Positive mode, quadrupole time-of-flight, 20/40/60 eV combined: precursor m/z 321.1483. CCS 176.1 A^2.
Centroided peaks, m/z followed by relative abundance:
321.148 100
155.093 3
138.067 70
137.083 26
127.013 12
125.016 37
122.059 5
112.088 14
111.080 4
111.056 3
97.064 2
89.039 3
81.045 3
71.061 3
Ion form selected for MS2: [M+H]+. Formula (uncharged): C16H21ClN4O. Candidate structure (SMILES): CCC(Cc1ccc(Cl)cc1)NC(=O)c1c(C)nn(C)c1N.
